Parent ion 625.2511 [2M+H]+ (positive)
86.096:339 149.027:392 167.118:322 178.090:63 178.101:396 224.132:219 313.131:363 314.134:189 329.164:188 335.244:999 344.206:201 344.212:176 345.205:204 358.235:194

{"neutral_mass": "312.1222", "formula": "C16H16N4O3", "fragments": "313.131 C16H17N4O3+", "groups": "carboxylic acid, amide, benzene ring, piperazine", "smiles": "O=C(O)c1cccc(C(=O)N2CCN(c3cnccn3)CC2)c1", "instrument": "Bruker timsTOF Pro 2", "collision_energy": "20/40/60 eV combined", "ccs": "247.3"}
